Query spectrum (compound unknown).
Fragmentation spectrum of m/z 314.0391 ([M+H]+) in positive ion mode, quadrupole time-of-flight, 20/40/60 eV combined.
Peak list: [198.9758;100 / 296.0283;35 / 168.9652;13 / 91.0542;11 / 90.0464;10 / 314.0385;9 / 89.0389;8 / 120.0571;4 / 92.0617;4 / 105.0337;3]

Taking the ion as [M+H]+, the neutral mass is 314.0391 - 1.0073 = 313.0318 Da.
Allowing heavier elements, C13H16BrNO3 fits at +1.5 ppm (RDBE 6).
With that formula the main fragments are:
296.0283 C13H15BrNO2+, loss of water (H2O)
198.9758 C8H8BrO+, loss of C5H9NO2
168.9652 C7H6Br+, loss of C6H11NO3
120.0571 C8H8O+, loss of C5H9BrNO2
91.0542 C7H7+, loss of C6H10BrNO3; benzyl/tropylium
90.0464 C7H6+, loss of C6H11BrNO3
89.0389 C7H5+, loss of C6H12BrNO3
Identified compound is N-[(3-bromo-5-methoxyphenyl)methyl]-1-hydroxycyclobutane-1-carboxamide; C13H16BrNO3; COc1cc(Br)cc(CNC(=O)C2(O)CCC2)c1
